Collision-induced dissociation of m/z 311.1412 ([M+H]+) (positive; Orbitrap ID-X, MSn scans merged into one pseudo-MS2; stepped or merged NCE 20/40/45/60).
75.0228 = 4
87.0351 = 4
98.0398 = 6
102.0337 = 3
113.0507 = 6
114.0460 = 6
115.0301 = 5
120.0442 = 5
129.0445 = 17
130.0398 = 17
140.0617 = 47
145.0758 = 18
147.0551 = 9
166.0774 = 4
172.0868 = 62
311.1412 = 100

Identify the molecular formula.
C16H15FN6
Moieties:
benzene ring, piperazine, pyrimidine, aryl fluoride
Q: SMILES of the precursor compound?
Fc1cnc(N2CCN(c3cnc4ccccc4n3)CC2)nc1
